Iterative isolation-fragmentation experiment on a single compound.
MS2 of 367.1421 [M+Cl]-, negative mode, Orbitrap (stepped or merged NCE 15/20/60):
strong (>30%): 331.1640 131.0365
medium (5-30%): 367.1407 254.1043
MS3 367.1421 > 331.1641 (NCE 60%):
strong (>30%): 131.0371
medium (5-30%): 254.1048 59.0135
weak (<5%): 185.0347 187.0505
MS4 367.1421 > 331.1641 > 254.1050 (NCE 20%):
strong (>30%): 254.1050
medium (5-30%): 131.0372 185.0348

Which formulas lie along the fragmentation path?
C18H24ClN2O4- -(ClH)-> C18H23N2O4- -(C3H9O2)-> C15H14N2O2-
FORMULA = C18H24N2O4
NAME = N-((1-(2-hydroxyethoxy)cyclopentyl)methyl)-6-methoxy-1H-indole-2-carboxamide
SMILES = COc1ccc2cc(C(=O)NCC3(OCCO)CCCC3)[nH]c2c1
